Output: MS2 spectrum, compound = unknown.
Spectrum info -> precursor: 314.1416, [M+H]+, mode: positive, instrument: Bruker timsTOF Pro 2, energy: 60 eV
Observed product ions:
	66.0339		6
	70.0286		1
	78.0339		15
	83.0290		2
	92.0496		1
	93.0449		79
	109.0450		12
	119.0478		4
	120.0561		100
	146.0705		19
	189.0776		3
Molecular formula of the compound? C16H16FN5O. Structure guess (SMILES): CC(NC(=O)NCc1ccc(F)cc1)c1nnc2ccccn12.
